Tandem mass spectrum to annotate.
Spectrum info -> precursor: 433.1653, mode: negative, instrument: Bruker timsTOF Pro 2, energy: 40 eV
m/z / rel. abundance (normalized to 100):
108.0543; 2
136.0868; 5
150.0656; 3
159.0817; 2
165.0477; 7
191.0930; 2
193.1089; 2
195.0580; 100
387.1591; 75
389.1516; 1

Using [M+HCOO]-, the arithmetic 433.1653 - 44.9982 gives 388.1671 Da for M.
Against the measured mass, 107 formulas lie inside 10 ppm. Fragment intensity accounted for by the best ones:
C15H22F2N6O4 +0.1 ppm, 100%
C13H25ClN10S -0.5 ppm, 100%
C20H25ClN4O2 +1.3 ppm, 100%
C16H18F2N10 -3.3 ppm, 100%
C15H26Cl2N8 +3.5 ppm, 100%
The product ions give C20H25ClN4O2 and C16H18F2N10 the same support; formula: C20H25ClN4O2 (+1.3 ppm, RDBE 10).
Fragments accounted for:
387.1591 C20H24ClN4O2-, loss of formic acid from the adduct (CH2O2)
195.0580 C11H12ClO-, loss of C10H14N4O3
165.0477 C10H10Cl-, loss of C11H16N4O4
136.0868 C7H10N3-, loss of C14H16ClNO4
Our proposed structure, Cc1nnc2n1CC(C(=O)NCC1(c3cccc(Cl)c3)CCOCC1)CC2, matches the formula C20H25ClN4O2.
